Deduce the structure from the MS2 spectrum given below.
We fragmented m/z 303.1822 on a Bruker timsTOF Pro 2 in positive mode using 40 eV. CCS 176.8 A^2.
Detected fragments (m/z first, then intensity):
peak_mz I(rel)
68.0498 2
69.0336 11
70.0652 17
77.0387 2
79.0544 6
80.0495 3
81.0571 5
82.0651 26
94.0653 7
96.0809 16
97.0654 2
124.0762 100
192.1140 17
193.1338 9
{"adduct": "[M+H]+", "formula": "C16H22N4O2", "smiles": "CC(C)c1cnc(CN2CCCC2c2noc(C3CC3)n2)o1"}
